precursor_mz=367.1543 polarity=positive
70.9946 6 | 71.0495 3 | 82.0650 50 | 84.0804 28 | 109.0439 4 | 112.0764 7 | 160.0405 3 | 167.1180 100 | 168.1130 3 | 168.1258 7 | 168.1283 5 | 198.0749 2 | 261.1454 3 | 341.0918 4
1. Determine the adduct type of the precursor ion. [M+Na]+
2. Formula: C18H21FN4O2
3. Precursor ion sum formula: C18H21FN4NaO2+
4. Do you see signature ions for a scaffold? 109.0439 = fluorobenzyl
5. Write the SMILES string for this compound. C1CCC(c2nc(Cc3ccc(F)cc3)no2)N1CC(=O)NCC=C
6. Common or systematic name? 2-(2-{3-[(4-fluorophenyl)methyl]-1,2,4-oxadiazol-5-yl}pyrrolidin-1-yl)-N-(prop-2-en-1-yl)acetamide
7. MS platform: Bruker timsTOF Pro 2
8. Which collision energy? 40 eV
9. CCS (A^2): 251.0
